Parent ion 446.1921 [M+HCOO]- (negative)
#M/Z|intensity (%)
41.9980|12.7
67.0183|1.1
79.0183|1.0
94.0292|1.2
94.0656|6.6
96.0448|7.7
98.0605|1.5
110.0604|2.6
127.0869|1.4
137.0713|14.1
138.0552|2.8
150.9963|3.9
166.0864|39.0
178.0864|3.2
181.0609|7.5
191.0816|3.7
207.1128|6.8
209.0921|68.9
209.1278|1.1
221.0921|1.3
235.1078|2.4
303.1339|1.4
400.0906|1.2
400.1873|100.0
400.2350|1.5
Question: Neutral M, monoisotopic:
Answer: 401.1951
Question: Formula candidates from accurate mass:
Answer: C16H36ClN3O2S2 (+0.4 ppm), C17H31F3NO4P (-1.0 ppm), C21H27N3O5 (-2.9 ppm); 43 CHNOPSFCl formulas within 5 ppm
Question: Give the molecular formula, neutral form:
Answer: C21H27N3O5
Question: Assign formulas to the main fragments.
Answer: 400.1873 C21H26N3O5-, 209.0921 C10H13N2O3-, 166.0864 C9H12NO2-, 137.0713 C7H9N2O-, 41.9980 CNO-
Question: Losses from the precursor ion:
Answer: CH2O2 (formic acid from the adduct) to 400.1873
Question: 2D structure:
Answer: C1(C(=O)NCc2ccco2)CCCN(C(=O)c2[nH]c(C)c(C(=O)OCC)c2C)C1
Question: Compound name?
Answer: ETHYL 5-(3-{[(FURAN-2-YL)METHYL]CARBAMOYL}PIPERIDINE-1-CARBONYL)-2,4-DIMETHYL-1H-PYRROLE-3-CARBOXYLATE
Question: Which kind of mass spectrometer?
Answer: Orbitrap ID-X
Question: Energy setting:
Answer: merged NCE 20/30/60
